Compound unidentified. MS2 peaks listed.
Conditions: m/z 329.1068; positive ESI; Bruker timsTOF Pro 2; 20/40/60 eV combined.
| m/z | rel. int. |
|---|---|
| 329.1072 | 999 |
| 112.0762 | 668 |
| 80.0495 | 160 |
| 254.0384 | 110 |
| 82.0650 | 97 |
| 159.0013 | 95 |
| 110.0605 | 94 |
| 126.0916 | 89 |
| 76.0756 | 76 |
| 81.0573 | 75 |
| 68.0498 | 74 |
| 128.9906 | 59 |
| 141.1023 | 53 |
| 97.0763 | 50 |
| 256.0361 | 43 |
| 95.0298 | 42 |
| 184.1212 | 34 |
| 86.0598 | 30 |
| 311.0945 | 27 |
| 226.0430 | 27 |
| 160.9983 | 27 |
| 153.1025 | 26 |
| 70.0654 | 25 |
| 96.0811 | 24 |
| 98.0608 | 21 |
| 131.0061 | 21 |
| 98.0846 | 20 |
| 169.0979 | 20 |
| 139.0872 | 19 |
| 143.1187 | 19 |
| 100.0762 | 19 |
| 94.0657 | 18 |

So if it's [M+H]+, the molecule itself is 329.1068 - 1.0073 = 328.0995 Da.
Mass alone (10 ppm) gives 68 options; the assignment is C15H18ClFN2O3, error +1.6 ppm, RDBE 7.
My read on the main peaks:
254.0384 C12H10ClFNO2+, loss of C3H9NO
159.0013 C7H5ClFO+, loss of C8H14N2O2
126.0916 C7H12NO+, loss of C8H7ClFNO2
112.0762 C6H10NO+, loss of C9H9ClFNO2
110.0605 C6H8NO+, loss of C9H11ClFNO2
82.0650 C5H8N+, loss of C10H11ClFNO3
80.0495 C5H6N+, loss of C10H13ClFNO3
Pieces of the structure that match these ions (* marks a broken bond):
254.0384 *C1CN(C(=O)COc2ccc(F)cc2Cl)CC1*
159.0013 *COc1ccc(F)cc1Cl
126.0916 *CC1OCCN(C)C1C*
Formula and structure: C15H18ClFN2O3; O=C(COc1ccc(F)cc1Cl)N1CC2OCCN(C)C2C1
